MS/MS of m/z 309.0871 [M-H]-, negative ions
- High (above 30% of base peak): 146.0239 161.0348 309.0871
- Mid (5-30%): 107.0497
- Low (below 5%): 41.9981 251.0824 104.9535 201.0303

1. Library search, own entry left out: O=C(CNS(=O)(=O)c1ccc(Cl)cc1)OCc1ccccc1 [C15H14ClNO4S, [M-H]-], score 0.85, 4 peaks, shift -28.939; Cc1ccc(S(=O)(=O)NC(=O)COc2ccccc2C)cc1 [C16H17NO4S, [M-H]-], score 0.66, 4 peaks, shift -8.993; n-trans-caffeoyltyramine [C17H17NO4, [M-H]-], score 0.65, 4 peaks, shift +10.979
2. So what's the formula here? C17H14N2O4
3. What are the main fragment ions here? 161.0348 C8H5N2O2-; 146.0239 C8H4NO2-; 107.0497 C7H7O-; 41.9981 CNO-
4. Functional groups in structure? amide, imide, benzene ring
5. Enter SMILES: Cc1ccccc1OCC(=O)NN1C(=O)c2ccccc2C1=O
6. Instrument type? Orbitrap ID-X
7. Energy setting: stepped or merged NCE 20/30/60
